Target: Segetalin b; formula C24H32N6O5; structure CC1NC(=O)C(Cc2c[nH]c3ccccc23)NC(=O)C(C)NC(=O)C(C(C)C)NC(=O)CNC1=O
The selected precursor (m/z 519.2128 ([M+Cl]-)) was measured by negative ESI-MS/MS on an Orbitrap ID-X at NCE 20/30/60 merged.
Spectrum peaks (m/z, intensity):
m/e & RelativeIntensity \\
519.2120 & 460 \\
483.2361 & 865 \\
354.1773 & 328 \\
243.1451 & 634 \\
225.1346 & 1000 \\
215.1138 & 165 \\
201.0985 & 192 \\
197.1035 & 479 \\
183.0877 & 174 \\
144.0770 & 187 \\
127.0506 & 212 \\
87.0557 & 120 \\
